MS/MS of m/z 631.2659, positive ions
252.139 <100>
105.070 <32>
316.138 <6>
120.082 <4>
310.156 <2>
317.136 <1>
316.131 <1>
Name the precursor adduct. [2M+H]+. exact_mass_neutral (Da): 315.1293. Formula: C18H21NO2S. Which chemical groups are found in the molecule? amide, benzene ring. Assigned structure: Cc1ccc(CC(=O)Nc2cccc(CS(C)=O)c2C)cc1. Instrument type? Bruker timsTOF Pro 2. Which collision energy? 40 eV. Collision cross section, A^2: 245.2.
